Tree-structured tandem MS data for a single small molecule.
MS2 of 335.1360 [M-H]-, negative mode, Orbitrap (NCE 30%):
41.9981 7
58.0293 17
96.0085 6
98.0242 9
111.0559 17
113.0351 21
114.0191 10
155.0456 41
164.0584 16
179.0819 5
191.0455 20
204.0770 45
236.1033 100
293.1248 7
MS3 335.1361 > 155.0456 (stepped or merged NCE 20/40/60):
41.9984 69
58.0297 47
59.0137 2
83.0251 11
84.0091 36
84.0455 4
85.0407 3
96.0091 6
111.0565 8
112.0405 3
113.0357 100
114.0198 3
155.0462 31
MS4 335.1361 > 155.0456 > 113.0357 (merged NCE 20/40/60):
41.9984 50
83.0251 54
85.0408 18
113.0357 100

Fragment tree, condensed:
C15H19N4O5- -(C9H12N2O2)-> C6H7N2O3- -(C2H2O)-> C4H5N2O2-
{"formula": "C15H20N4O5", "smiles": "CNC(=O)c1ccc(OC)c(NC(=O)CNC(=O)CNC(C)=O)c1"}
